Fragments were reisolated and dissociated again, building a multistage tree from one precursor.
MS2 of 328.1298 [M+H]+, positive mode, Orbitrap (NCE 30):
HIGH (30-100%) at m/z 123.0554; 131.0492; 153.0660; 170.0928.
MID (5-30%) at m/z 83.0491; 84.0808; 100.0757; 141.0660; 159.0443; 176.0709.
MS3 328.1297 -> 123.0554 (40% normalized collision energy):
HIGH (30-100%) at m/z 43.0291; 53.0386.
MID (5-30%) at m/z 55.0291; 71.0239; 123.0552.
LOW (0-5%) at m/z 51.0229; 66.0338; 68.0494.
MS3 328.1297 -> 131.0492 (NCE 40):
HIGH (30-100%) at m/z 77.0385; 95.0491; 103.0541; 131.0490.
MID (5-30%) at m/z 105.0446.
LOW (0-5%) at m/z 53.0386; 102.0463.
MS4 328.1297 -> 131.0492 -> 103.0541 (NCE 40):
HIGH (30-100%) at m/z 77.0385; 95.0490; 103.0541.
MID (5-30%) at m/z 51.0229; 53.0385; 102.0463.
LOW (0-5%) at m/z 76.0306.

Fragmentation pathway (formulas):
C17H18N3O4+ -(C11H11NO3)-> C6H7N2O+
C17H18N3O4+ -(C8H11N3O3)-> C9H7O+ -(CO)-> C8H7+
Elemental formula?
C17H17N3O4
Structure, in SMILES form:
c1cccc2occ(CC(=O)NC3(c4ncon4)CCOCC3)c12
